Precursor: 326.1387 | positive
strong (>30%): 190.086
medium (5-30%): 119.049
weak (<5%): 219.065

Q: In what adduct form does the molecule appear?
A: [M+H]+
Q: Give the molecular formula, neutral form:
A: C19H19NO4
Q: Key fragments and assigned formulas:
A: 190.086 C11H12NO2+, 119.049 C8H7O+
Q: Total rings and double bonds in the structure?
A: 11
Q: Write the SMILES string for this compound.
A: Cc1ccccc1NC(=O)CCC(=O)OCC(=O)c1ccccc1
Q: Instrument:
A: Orbitrap ID-X
Q: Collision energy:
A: NCE 20
